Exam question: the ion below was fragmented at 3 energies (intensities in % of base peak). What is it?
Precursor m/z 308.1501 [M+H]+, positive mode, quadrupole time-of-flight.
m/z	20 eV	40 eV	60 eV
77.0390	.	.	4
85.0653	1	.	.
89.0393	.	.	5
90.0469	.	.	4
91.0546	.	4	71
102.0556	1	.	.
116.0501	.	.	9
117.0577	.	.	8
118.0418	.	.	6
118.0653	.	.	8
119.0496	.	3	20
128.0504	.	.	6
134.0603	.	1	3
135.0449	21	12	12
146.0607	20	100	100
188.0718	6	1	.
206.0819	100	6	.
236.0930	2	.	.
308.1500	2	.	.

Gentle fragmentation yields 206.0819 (C11H12NO3+) as the main ion, while stronger fragmentation makes 146.0607 (C9H8NO+) the main ion.
Which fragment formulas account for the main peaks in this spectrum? 206.0819 C11H12NO3+; 146.0607 C9H8NO+; 135.0449 C8H7O2+; 119.0496 C8H7O+; 91.0546 C7H7+. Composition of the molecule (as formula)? C16H21NO5. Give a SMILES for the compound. C1CC(OCc2ccccc2C(=O)NCCC(=O)O)CCO1.
